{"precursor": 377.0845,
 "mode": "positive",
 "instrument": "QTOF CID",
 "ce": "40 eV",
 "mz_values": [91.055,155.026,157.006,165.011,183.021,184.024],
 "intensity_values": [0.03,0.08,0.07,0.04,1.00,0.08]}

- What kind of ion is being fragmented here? [M+H]+
- Neutral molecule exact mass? 376.0761
- Which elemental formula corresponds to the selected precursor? C17H18ClN4O2S+
- What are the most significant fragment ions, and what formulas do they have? 183.021 C9H8ClO2+; 155.026 C8H8ClO+
- What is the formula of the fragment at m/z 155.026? C8H8ClO+
- Anyone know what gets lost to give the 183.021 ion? C8H10N4S
- Motif-indicating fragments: 91.055 = benzyl/tropylium
- Determine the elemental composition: C17H17ClN4O2S
- Count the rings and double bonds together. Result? 11
- Which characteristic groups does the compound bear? thioether, benzene ring, pyrimidine, aryl chloride
- Structure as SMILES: Cc1nc2nc(SCc3cc(Cl)c4c(c3)OCCO4)nn2c(C)c1C
